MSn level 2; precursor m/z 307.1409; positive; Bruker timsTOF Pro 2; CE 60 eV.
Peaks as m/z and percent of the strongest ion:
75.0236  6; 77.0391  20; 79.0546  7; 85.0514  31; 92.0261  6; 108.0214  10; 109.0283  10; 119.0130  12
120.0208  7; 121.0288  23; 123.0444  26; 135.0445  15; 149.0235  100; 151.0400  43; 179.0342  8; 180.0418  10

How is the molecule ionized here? [M+H]+
Neutral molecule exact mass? 306.1328
Precursor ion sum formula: C14H19N4O4+
Identify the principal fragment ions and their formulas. 151.0400 C8H7O3+, 149.0235 C8H5O3+, 123.0444 C7H7O2+, 121.0288 C7H5O2+, 85.0514 C2H5N4+
Identify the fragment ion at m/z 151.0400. C8H7O3+
Loss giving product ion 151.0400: C6H12N4O
Diagnostic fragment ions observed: 135.0445 = methylenedioxybenzyl or methoxybenzoyl, 77.0391 = phenyl
Which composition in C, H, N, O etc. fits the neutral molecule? C14H18N4O4
RDB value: 8
Which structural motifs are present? ester, methoxy, benzene ring
Structural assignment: CCCn1nnnc1COc1ccc(C(=O)OC)cc1OC
